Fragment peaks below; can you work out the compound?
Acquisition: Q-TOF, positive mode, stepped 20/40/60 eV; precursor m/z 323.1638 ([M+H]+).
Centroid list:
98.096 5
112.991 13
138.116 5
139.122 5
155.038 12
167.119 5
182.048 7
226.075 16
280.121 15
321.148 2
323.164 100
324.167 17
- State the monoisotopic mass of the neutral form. 322.1560
- Which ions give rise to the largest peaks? 280.121 C14H19ClN3O+, 226.075 C10H13ClN3O+, 112.991 C4H2ClN2+
- Neutral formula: C16H23ClN4O
- Assigned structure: CC(C)c1ncc(Cl)c(C(=O)N2CCN3CCCCC3C2)n1
- What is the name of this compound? 5-chloro-4-{octahydro-1H-pyrido[1,2-a]pyrazine-2-carbonyl}-2-(propan-2-yl)pyrimidine
